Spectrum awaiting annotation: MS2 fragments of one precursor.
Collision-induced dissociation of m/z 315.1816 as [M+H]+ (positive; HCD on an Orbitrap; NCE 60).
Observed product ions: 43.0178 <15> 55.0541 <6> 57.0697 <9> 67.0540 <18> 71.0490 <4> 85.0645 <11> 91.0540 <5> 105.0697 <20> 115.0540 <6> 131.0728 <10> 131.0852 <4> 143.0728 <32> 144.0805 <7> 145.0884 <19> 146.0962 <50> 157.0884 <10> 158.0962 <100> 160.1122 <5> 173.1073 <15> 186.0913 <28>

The [M+H]+ assignment implies a neutral mass of 315.1816 - 1.0073 = 314.1743 Da.
For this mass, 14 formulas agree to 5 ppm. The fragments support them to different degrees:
C17H22N4O2 +0.2 ppm, 100%
C8H24FN8O2P -0.2 ppm, 82%
C10H22N10S -2.0 ppm, 50%
C12H23ClN8 +2.9 ppm, 47%
C14H23FN4O3 -3.5 ppm, 58%
Top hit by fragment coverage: C17H22N4O2 [+0.2 ppm, RDBE 9]
Explaining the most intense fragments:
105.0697 C8H9+, loss of C9H14N4O2
85.0645 C5H9O+, loss of C12H14N4O
67.0540 C5H7+, loss of C12H16N4O2
57.0697 C4H9+, loss of C13H14N4O2; butyl cation
43.0178 C2H3O+, loss of C15H20N4O
For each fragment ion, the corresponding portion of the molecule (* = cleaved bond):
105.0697 *c1c(C)cccc1C
85.0645 *CC1CCCO1
Match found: C17H22N4O2 / Cc1cccc(C)c1-n1nnc(C(=O)NCC2CCCO2)c1C
